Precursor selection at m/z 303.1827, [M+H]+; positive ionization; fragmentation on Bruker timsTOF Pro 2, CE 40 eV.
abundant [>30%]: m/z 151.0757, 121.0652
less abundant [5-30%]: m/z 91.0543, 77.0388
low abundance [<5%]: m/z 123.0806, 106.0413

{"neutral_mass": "302.1743", "precursor_ion": "C16H23N4O2+", "fragments": "151.0757 C9H11O2+; 121.0652 C8H9O+; 91.0543 C7H7+; 77.0388 C6H5+", "diagnostic_ions": "121.0652 = methoxybenzyl, 91.0543 = benzyl/tropylium, 77.0388 = phenyl", "formula": "C16H22N4O2", "rdbe": "8", "groups": "methoxy, secondary amine, benzene ring", "name": "[(2,4-dimethoxyphenyl)methyl]({5H,6H,7H,8H-[1,2,4]triazolo[4,3-a]pyridin-3-yl}methyl)amine", "smiles": "C1CCCn2c1nnc2CNCc1ccc(OC)cc1OC"}
